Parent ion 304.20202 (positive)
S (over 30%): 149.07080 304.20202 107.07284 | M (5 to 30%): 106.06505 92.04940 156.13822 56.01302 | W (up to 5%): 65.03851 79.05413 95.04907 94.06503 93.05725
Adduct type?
[M+H]+
Exact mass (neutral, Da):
303.1947
Write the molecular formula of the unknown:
C17H25N3O2
Functional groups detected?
urea; pyridine; piperidine
SMILES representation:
Cc1cncc(CNC(=O)N2CCCC3(CCOCC3)C2)c1
Instrument:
Orbitrap ID-X, MSn scans merged into one pseudo-MS2
Collision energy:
stepped or merged NCE 20/40/45/60
